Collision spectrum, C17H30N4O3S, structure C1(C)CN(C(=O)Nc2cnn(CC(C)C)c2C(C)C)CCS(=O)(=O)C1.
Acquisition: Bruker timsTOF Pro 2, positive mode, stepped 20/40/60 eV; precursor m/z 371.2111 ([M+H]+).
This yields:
81.001 Th, 3 = CH5O2S+ | 110.035 Th, 14 | 135.048 Th, 4 = C5H11O2S+ | 152.082 Th, 36 = C7H10N3O+ | 164.075 Th, 19 = C6H14NO2S+ | 166.098 Th, 2 = C8H12N3O+ | 208.145 Th, 54 = C11H18N3O+ | 371.213 Th, 100 = C17H31N4O3S+
